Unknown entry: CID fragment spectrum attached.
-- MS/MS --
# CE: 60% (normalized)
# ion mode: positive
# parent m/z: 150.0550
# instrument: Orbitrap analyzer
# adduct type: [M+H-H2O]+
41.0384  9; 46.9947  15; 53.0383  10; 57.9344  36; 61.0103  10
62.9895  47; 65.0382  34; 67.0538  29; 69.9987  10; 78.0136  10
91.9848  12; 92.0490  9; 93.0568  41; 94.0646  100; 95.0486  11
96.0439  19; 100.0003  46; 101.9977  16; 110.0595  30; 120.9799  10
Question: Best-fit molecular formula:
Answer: C8H9NO3
Question: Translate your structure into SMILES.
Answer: c1(=O)cc(C)ccn1CC(=O)O
